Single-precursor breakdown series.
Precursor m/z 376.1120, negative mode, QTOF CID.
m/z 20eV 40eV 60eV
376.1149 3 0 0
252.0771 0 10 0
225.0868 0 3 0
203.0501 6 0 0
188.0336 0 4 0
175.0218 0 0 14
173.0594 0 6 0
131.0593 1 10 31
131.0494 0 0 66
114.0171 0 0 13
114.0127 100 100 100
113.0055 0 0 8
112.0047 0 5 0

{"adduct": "[M-H]-", "fragments": "175.0218 C10H7OS-, 131.0494 C9H7O-, 114.0127 C3H4N3S-", "formula": "C21H19N3O2S", "smiles": "Cc1ccc2c(CSc3nnc(C)n3Cc3ccccc3)cc(=O)oc2c1"}
